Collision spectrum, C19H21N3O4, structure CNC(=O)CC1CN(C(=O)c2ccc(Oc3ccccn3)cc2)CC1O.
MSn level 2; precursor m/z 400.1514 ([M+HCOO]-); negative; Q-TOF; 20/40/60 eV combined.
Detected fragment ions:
strong (>30%): 354.145
medium (5-30%): 94.029 170.061 213.067 255.077 279.114 336.135
weak (<5%): 126.056 227.082
